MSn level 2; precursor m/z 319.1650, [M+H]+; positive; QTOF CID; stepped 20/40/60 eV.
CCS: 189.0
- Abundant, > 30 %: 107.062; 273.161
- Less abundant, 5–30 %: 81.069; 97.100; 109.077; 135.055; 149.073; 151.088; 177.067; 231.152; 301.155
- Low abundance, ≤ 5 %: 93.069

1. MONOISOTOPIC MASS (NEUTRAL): 318.1580
2. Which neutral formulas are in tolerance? C17H22N2O4 (-0.7 ppm), C15H27O5P (-5.9 ppm), C13H18N8O2 (+7.7 ppm); 35 CHNOPSFCl formulas within 10 ppm
3. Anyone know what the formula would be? C17H22N2O4
4. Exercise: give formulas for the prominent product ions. 301.155 C17H21N2O3+, 273.161 C16H21N2O2+, 177.067 C9H9N2O2+, 151.088 C8H11N2O+, 149.073 C8H9N2O+, 107.062 C6H7N2+, 97.100 C7H13+, 81.069 C6H9+
5. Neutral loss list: H2O (water) to 301.155; CH2O2 (formic acid (or H2O + CO)) to 273.161
6. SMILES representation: C1CCCCC1(CC(=O)Nc1ccc(NC(C)=O)cc1)C(=O)O
7. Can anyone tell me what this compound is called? 1-{[(4-acetamidophenyl)carbamoyl]methyl}cyclohexane-1-carboxylic acid
